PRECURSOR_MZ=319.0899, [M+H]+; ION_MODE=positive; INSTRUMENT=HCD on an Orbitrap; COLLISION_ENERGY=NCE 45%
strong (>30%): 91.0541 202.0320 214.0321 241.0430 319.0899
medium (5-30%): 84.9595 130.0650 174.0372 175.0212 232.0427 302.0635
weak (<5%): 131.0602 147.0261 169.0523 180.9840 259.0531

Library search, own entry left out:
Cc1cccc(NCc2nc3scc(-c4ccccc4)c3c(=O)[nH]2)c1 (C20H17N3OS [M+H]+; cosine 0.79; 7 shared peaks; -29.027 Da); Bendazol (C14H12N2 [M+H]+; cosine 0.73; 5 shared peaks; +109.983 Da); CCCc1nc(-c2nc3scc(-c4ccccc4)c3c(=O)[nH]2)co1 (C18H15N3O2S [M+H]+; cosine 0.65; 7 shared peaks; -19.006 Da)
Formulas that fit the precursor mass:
C19H14N2OS (-0.2 ppm), C18H16ClFO2 (+1.1 ppm), C10H20ClFN2O4S (+3.1 ppm), C16H12F2N2O3 (+3.2 ppm), C9H23N2O4PS2 (-3.3 ppm); 36 CHNOPSFCl formulas within 5 ppm
What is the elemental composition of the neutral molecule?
C19H14N2OS
Structure, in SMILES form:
c1(Cc2ccccc2)nc2scc(-c3ccccc3)c2c(=O)[nH]1
